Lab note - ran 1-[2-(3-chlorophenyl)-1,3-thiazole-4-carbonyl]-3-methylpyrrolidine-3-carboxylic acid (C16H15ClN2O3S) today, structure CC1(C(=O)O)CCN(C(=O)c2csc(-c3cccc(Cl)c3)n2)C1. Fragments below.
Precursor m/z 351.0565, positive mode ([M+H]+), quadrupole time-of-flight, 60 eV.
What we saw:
peaks = {84.975: 60, 111.000: (91, "C4H3N2S+"), 123.000: 33, 142.972: 36, 150.011: 480, 154.972: 64, 158.007: (48, "C9H4NS+"), 159.014: (349, "C9H5NS+"), 162.011: 101, 166.973: 110, 193.983: (999, "C9H5ClNS+"), 221.978: (522, "C10H5ClNOS+")}
